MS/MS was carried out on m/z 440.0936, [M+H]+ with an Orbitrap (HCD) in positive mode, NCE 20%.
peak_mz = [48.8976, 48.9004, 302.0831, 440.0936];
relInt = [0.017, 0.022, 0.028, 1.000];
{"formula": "C21H18ClN5O2S", "smiles": "Cc1c(N=C2SCC(=O)N2N=Cc2ccccc2Cl)c(=O)n(-c2ccccc2)n1C"}
